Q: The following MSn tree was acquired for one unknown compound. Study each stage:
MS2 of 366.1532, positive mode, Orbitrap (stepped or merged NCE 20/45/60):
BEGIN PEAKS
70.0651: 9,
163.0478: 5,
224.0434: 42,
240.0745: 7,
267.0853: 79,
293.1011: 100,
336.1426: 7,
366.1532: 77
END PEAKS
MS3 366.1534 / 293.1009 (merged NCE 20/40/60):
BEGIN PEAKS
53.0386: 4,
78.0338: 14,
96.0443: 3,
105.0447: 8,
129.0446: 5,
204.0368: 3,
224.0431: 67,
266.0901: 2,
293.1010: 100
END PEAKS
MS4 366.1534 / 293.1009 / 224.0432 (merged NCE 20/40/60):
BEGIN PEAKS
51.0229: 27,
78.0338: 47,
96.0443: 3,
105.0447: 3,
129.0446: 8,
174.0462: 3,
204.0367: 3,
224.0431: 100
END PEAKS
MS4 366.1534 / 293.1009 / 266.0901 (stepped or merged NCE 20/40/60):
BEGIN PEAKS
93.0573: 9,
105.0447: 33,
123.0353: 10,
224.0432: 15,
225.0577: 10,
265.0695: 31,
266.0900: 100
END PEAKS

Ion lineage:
C17H19F3N5O+, minus C3H7NO gives C14H12F3N4+, minus C4H7N gives C10H5F3N3+
C17H19F3N5O+, minus C3H7NO gives C14H12F3N4+, minus CHN gives C13H11F3N3+
Adduct	[M+H]+
Formula	C17H18F3N5O
Smiles	FC(F)(F)c1cc(N2CCN(C3COC3)CC2)nc(-c2cccnc2)n1
